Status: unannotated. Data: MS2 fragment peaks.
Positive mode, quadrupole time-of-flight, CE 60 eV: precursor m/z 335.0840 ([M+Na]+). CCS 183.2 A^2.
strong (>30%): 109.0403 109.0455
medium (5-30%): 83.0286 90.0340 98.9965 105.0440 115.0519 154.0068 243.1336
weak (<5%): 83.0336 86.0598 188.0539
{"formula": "C14H17FN2O3S", "smiles": "c1(CS(=O)(=O)Cc2ccc(F)cc2)noc(C(C)(C)C)n1"}
